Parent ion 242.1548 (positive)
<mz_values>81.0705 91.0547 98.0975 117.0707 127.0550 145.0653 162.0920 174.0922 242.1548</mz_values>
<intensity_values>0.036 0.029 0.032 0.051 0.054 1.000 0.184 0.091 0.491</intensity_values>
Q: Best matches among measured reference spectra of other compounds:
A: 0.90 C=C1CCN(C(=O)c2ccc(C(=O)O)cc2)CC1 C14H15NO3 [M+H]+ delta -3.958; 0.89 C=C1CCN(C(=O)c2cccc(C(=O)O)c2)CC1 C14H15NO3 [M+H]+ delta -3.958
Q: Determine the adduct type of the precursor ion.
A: [M+H-CH3OH]+
Q: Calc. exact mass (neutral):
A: 273.1729
Q: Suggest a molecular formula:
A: C17H23NO2
Q: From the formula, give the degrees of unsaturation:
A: 7
Q: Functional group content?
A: amide; methoxy; benzene ring
Q: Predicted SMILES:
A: c1ccccc1C1CC1C(=O)NCCC1(OC)CCC1
Q: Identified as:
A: (1S,2S)-N-[2-(1-methoxycyclobutyl)ethyl]-2-phenylcyclopropane-1-carboxamide
Q: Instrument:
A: Bruker timsTOF Pro 2
Q: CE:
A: 20 eV
Q: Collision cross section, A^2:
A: 171.2
